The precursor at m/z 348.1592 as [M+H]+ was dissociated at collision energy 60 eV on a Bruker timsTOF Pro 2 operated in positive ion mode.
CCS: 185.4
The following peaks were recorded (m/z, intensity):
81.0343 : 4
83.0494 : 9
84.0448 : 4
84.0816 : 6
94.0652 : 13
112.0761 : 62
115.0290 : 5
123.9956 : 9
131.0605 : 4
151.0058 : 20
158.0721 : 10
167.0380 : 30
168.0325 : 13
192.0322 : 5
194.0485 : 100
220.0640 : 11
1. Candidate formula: C17H22ClN5O
2. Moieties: lactam; tertiary amine; nitrile; pyridine; piperazine; aryl chloride
3. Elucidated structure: Cc1nc(N2CCN(C3CCNC(=O)CC3)CC2)c(Cl)cc1C#N
